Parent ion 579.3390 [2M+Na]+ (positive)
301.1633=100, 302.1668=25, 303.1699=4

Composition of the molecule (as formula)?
C14H22N4O2
Note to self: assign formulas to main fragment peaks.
301.1633 C14H22N4NaO2+
MS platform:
Bruker timsTOF Pro 2
Energy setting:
60 eV
CCS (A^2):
245.8
